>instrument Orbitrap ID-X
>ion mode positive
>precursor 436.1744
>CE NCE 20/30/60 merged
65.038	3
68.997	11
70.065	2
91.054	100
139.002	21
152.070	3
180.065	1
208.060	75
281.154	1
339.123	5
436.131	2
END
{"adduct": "[M+H]+", "precursor_ion": "C25H26NO6+", "diagnostic_ions": "91.054 = benzyl/tropylium; 70.065 = pyrrolinium (proline/pyrrolidine immonium)", "formula": "C25H25NO6", "groups": "amide; methoxy; benzene ring; pyrrolidine", "smiles": "c1(OC)ccc(C2CCCN2C(=O)c2cc(=O)c(OCc3ccccc3)co2)c(OC)c1"}
